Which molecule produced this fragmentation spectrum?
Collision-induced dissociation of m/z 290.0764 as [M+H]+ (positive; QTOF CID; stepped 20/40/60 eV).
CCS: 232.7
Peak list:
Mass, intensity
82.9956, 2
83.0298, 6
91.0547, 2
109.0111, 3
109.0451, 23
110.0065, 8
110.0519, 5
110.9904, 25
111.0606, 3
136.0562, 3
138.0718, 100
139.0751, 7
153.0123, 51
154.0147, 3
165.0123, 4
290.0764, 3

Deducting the [M+H]+ adduct from the precursor gives 290.0764 - 1.0073 = 289.0691 Da.
Of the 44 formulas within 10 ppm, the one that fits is C14H12FN3OS (+2.1 ppm, RDBE 10).
Major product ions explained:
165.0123 C7H5N2OS+, loss of C7H8FN
153.0123 C6H5N2OS+, loss of C8H8FN
138.0718 C8H9FN+, loss of C6H4N2OS
109.0451 C7H6F+, loss of C7H7N3OS; fluorobenzyl
These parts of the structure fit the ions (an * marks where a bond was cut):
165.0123 *Cc1nnc(-c2cccs2)o1
153.0123 *c1nnc(-c2cccs2)o1
138.0718 *CNc1cc(F)ccc1C
109.0451 *c1cc(F)ccc1C
The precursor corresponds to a C14H12FN3OS species with structure Cc1ccc(F)cc1NCc1nnc(-c2cccs2)o1.
